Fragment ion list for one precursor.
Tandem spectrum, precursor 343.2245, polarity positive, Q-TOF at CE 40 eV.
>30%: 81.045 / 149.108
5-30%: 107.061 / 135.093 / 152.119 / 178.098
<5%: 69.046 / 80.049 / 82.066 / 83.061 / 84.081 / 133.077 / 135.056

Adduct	[M+H]+
Formula	C18H26N6O
Groups	urea, piperidine, pyrazole
Smiles	O=C(NCc1ccn(C2CCCC2)n1)N1CCCCC1c1cn[nH]c1
